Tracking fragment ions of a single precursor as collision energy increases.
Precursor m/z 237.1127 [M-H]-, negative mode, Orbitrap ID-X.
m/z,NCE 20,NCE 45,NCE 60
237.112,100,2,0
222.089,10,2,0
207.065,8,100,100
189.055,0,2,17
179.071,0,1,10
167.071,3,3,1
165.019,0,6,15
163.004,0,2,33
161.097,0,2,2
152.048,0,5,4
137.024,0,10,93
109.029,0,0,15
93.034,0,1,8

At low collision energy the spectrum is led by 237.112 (C13H17O4-); at high energy, 207.065 (C11H11O4-) takes over.
1. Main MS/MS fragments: 207.065 C11H11O4-; 189.055 C11H9O3-; 179.071 C10H11O3-; 165.019 C8H5O4-; 137.024 C7H5O3-; 109.029 C6H5O2-
2. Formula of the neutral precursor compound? C13H18O4
3. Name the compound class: Organic oxygen compounds > Organooxygen compounds > Carbonyl compounds
4. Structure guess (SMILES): CCCC(=O)c1c(OC)cc(O)c(CC)c1O
5. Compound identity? Deoxyphomalone
